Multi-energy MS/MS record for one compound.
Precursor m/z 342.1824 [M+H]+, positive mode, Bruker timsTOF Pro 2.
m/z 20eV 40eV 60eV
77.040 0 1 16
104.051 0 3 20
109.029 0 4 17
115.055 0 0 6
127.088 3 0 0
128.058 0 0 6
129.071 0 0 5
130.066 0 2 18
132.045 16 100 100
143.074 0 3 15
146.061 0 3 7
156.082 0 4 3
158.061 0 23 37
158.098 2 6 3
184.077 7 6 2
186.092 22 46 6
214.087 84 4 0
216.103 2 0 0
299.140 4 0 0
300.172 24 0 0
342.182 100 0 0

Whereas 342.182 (C19H24N3O3+) is the most intense fragment under gentle conditions, 132.045 (C8H6NO+) prevails under harsh ones.
fragments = 300.172 C17H22N3O2+, 214.087 C13H12NO2+, 186.092 C12H12NO+, 158.061 C10H8NO+, 143.074 C10H9N+, 132.045 C8H6NO+, 130.066 C9H8N+, 109.029 C6H5O2+
formula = C19H23N3O3
smiles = CC(=O)N1CCN(Cc2cccc(NC(=O)c3occc3C)c2)CC1
